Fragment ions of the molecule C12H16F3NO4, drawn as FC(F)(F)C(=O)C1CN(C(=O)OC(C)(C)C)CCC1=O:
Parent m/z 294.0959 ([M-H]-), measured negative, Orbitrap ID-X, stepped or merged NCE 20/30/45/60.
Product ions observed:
41.9980 ... 28 "CNO-", 68.9951 ... 16 "CF3-", 123.0056 ... 28, 124.0397 ... 6 "C6H6NO2-", 159.0320 ... 10, 165.0162 ... 7, 194.0426 ... 20, 294.0951 ... 100 "C12H15F3NO4-"
